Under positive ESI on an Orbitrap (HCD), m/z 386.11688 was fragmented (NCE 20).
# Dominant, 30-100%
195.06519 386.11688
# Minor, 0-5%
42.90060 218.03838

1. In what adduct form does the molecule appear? [M+H]+
2. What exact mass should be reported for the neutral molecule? 385.1096
3. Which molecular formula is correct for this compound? C19H19N3O4S
4. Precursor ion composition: C19H20N3O4S+
5. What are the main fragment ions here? 195.06519 C10H11O4+
6. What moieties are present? amide, methoxy, benzene ring
7. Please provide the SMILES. COc1cc(C(=O)Nc2nnc(Cc3ccccc3)s2)cc(OC)c1OC
